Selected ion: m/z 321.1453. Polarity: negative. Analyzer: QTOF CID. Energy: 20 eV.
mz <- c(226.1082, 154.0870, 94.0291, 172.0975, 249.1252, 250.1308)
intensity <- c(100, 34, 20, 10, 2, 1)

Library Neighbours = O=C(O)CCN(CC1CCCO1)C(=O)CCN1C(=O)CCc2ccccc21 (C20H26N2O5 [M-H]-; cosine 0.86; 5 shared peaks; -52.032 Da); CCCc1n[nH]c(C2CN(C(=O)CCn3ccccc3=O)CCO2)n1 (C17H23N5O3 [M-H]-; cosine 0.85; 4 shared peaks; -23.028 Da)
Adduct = [M-H]-
Formula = C16H22N2O5
Fragments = 226.1082 C11H16NO4-; 154.0870 C8H12NO2-; 94.0291 C5H4NO-
Groups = carboxylic acid, amide, pyridine
Smiles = O=C(O)CCN(C(=O)CCn1ccccc1=O)C1CCOCC1
